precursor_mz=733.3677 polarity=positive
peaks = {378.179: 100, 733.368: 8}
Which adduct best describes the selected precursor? [2M+Na]+. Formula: C20H25N3O3. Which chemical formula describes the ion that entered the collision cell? C40H50N6NaO6+. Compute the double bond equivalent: 10. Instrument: Bruker timsTOF Pro 2. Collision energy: 20 eV. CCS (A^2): 271.6.
